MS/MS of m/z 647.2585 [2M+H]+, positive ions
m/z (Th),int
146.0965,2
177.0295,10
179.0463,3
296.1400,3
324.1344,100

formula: C18H17N3O3
fragments: 324.1344 C18H18N3O3+; 179.0463 C8H7N2O3+; 177.0295 C8H5N2O3+
smiles: O=C1COc2ncc(C(=O)N3CCC(c4ccccc4)C3)cc2N1
instrument: Bruker timsTOF Pro 2
collision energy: 20/40/60 eV combined
